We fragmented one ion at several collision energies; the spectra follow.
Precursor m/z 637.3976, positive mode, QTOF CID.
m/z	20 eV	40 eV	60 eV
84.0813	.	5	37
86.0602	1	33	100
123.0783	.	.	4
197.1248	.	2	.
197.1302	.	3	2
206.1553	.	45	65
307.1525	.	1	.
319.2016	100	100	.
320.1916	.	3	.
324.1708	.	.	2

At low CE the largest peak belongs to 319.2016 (C18H27N2O3+); by high CE, 86.0602 (C4H8NO+) is largest.
Q: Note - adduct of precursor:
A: [2M+H]+
Q: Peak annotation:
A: 319.2016 C18H27N2O3+, 206.1553 C13H20NO+, 86.0602 C4H8NO+, 84.0813 C5H10N+
Q: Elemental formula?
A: C18H26N2O3
Q: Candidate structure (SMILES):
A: Cc1cccc(C)c1OC1CCN(C(=O)C2COCCN2)CC1
